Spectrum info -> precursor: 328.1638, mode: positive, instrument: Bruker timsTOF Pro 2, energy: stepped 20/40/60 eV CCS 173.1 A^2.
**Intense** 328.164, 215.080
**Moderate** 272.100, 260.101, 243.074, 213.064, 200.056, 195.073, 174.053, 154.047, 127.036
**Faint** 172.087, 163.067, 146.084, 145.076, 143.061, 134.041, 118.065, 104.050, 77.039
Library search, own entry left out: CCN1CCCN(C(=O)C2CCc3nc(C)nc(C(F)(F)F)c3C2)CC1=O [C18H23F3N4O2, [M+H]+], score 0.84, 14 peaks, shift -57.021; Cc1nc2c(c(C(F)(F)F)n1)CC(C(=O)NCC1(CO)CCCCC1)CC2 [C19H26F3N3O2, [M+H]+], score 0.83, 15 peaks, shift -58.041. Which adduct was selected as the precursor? [M+H]+. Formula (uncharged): C16H20F3N3O. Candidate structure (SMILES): Cc1nc2c(c(C(F)(F)F)n1)CC(C(=O)N1CCC1(C)C)CC2.
